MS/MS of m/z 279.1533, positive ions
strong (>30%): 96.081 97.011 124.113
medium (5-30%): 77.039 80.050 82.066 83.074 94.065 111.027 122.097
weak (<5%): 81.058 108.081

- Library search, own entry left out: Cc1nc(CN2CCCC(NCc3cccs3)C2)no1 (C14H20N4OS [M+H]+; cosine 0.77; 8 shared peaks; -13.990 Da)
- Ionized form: [M+H]+
- What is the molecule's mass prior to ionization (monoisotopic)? 278.1453
- From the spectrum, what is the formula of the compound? C15H22N2OS
- Looking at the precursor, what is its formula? C15H23N2OS+
- Translate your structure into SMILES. O=C(CCc1ccsc1)NC1CCN2CCCCC12
- What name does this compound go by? N-(octahydroindolizin-1-yl)-3-(thiophen-3-yl)propanamide
- Instrument: Bruker timsTOF Pro 2
- Collision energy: 60 eV
- Collision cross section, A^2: 162.0
